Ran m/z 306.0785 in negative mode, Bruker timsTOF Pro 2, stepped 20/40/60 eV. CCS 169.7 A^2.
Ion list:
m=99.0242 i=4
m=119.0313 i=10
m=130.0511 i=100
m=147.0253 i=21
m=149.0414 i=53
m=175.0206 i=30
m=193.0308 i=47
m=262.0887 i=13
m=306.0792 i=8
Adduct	[M-H]-
Formula	C15H14FNO5
Groups	carboxylic acid; amide; benzene ring; morpholine; furan; aryl fluoride
Smiles	O=C(O)C1COCCN1C(=O)Cc1coc2cc(F)ccc12
